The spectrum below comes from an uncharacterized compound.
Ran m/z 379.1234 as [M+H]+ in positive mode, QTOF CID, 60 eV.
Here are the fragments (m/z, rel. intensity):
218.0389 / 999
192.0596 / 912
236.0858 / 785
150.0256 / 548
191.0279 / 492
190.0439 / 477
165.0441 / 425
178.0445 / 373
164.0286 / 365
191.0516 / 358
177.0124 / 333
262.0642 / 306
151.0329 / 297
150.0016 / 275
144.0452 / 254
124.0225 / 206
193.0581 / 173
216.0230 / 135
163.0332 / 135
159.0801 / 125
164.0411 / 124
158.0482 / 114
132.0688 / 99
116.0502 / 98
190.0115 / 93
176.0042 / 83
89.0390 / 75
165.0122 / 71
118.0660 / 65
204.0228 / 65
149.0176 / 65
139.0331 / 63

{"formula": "C20H18N4O2S", "smiles": "O=C(Nc1ccc2nc(N3CCOCC3)sc2c1)c1cc2ccccc2[nH]1"}
